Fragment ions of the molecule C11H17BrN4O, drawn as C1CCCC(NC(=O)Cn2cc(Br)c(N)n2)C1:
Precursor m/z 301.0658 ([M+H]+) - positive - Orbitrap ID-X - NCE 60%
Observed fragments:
[55.0540, 44] C4H7+
[67.0413, 2] C4H5N+
[68.0366, 5]
[83.0852, 7] C6H11+
[95.0475, 4] C4H5N3+
[96.0553, 4] C4H6N3+
[119.9440, 4]
[146.9550, 27] C3H4BrN2+
[156.9393, 5] C4H2BrN2+
[160.9581, 3] C3H4BrN3+
[161.9659, 4] C3H5BrN3+
[173.9660, 100] C4H5BrN3+
